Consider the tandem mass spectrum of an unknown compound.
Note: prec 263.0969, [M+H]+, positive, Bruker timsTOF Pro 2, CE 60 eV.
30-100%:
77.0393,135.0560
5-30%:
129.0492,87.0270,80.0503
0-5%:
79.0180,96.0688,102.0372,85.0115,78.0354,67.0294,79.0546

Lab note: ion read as [M+H]+, so M = 263.0969 - 1.0073 = 262.0896 Da.
25 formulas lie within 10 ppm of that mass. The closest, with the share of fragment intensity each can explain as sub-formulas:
C9H15FN4O2S -1.3 ppm, 100%
C12H14N4OS +3.0 ppm, 100%
C10H19N2O2PS -3.3 ppm, 100%
Equal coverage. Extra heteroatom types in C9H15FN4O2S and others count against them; C12H14N4OS stands (+3.0 ppm, RDBE 8).
Annotated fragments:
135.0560 C7H7N2O+, loss of C5H8N2S
129.0492 C5H9N2S+, loss of C7H6N2O
96.0688 C5H8N2+, loss of C7H7N2OS
It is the C12H14N4OS compound drawn as Cc1nc(NC(=O)c2cc(C3CC3)[nH]n2)sc1C.
